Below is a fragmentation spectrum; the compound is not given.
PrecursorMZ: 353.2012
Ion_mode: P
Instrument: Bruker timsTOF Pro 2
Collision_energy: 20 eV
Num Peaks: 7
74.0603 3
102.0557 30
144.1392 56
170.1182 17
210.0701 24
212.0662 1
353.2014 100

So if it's [M+H]+, the molecule itself is 353.2012 - 1.0073 = 352.1939 Da.
Mass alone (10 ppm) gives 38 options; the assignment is C17H28N4O2S, error +1.8 ppm, RDBE 6.
Fragment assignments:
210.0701 C9H12N3OS+, loss of C8H17NO
170.1182 C9H16NO2+, loss of C8H13N3S
144.1392 C8H18NO+, loss of C9H11N3OS
102.0557 C4H8NO2+, loss of C13H21N3S
Fragment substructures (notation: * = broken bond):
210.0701 *C(=O)Nc1nnc(C2CCCCC2)s1
170.1182 *C(=O)N(CCOC)C1CCCC1
144.1392 *N(CCOC)C1CCCC1
102.0557 *C(=O)N(*)CCOC
The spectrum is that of 1-(5-cyclohexyl-1,3,4-thiadiazol-2-yl)-3-cyclopentyl-3-(2-methoxyethyl)urea, C17H28N4O2S, SMILES COCCN(C(=O)Nc1nnc(C2CCCCC2)s1)C1CCCC1.
